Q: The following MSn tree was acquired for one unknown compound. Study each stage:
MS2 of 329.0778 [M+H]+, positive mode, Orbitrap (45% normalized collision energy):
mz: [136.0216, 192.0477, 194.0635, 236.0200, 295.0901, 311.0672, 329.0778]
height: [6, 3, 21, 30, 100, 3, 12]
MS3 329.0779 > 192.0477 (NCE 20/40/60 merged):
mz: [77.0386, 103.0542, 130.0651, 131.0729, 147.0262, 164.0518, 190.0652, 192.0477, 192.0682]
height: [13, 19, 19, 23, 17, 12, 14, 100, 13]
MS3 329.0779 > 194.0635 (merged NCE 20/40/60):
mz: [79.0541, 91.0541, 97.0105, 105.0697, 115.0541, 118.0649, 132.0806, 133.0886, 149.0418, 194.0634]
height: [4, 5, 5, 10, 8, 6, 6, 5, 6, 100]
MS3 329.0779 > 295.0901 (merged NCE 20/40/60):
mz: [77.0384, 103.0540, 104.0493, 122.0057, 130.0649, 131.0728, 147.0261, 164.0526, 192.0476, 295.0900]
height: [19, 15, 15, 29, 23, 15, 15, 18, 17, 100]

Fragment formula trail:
C17H17N2OS2+ -(H2S)-> C17H15N2OS+
{"formula": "C17H16N2OS2", "smiles": "CC1CCc2sc3nc(S)n(-c4ccccc4)c(=O)c3c2C1"}
